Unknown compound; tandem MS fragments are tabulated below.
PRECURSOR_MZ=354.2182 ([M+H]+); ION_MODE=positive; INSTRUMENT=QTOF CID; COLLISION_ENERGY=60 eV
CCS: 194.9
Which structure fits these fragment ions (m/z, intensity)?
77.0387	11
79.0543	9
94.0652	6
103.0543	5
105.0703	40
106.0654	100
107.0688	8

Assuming [M+H]+, what neutral mass results? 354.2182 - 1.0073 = 353.2109 Da.
formula_candidates=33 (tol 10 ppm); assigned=C21H27N3O2; error=+1.7 ppm; rdbe=10
Subformula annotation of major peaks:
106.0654 C7H8N+, loss of C14H20N2O2
105.0703 C8H9+, loss of C13H19N3O2
94.0652 C6H8N+, loss of C15H20N2O2
79.0543 C6H7+, loss of C15H21N3O2
77.0387 C6H5+, loss of C15H23N3O2; phenyl
Output: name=2-methyl-N-[4-({[methyl(1-phenylethyl)carbamoyl]amino}methyl)phenyl]propanamide; formula=C21H27N3O2; smiles=CC(c1ccccc1)N(C)C(=O)NCc1ccc(NC(=O)C(C)C)cc1
